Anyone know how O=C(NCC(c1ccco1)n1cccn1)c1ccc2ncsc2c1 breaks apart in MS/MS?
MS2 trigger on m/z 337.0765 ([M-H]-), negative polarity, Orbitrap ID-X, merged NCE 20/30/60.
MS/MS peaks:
strong (>30%): 67.030 [C3H3N2-] 337.076 [C17H13N4O2S-]
medium (5-30%): 41.998 [CNO-] 177.012 [C8H5N2OS-] 269.038 [C14H9N2O2S-]
weak (<5%): 134.006 [C7H4NS-]
